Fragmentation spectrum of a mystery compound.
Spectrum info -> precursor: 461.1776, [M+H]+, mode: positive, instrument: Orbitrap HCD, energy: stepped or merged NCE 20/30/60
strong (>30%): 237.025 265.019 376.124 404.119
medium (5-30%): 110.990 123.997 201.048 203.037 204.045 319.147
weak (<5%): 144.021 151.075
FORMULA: C23H29ClN4O2S
GROUPS: amide, aniline nitrogen, pyridine, thiophene, aryl chloride
SMILES: Cc1ncc(Cl)cc1NCc1ccc(C(=O)NC(CC2CCCC2)C(=O)NC2CC2)s1
